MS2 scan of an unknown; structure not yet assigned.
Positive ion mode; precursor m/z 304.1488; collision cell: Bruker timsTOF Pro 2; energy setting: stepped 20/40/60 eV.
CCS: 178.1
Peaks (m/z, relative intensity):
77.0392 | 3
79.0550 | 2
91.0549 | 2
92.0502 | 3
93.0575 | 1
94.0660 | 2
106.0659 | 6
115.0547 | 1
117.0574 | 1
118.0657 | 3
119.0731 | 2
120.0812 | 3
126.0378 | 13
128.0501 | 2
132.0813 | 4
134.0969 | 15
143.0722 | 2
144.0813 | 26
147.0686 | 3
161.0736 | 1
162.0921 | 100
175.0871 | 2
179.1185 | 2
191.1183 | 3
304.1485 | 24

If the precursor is [M+H]+, then M = 304.1488 - 1.0073 = 303.1415 Da.
formula_candidates=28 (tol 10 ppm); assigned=C16H21N3OS; error=+3.3 ppm; rdbe=8
Going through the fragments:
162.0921 C10H12NO+, loss of C6H10N2S
144.0813 C10H10N+, loss of C6H12N2OS
134.0969 C9H12N+, loss of C7H10N2OS
132.0813 C9H10N+, loss of C7H12N2OS
126.0378 C6H8NS+, loss of C10H14N2O
118.0657 C8H8N+, loss of C8H14N2OS
Pieces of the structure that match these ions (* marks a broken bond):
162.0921 *C(=O)c1ccc(C)nc1C(C)C
134.0969 *c1ccc(C)nc1C(C)C
132.0813 *c1ccc(C)nc1C(C)C
126.0378 *CCc1ncc(C)s1
Final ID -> Cc1ccc(C(=O)NCCc2ncc(C)s2)c(C(C)C)n1 | C16H21N3OS
